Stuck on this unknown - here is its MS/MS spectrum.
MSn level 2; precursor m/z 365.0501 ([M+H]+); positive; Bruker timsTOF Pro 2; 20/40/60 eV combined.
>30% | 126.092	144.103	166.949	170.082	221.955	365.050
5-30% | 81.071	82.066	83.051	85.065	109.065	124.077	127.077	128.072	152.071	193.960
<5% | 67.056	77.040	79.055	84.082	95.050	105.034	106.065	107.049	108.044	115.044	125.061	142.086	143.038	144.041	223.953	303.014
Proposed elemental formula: C16H17BrN2O3
Detected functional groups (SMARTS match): carboxylic acid; amide; benzene ring; indole; piperidine; aryl bromide
Can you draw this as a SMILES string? O=C(O)CC1CCN(C(=O)c2cc3cc(Br)ccc3[nH]2)CC1
Exam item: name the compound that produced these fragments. 2-[1-(5-bromo-1H-indole-2-carbonyl)piperidin-4-yl]acetic acid
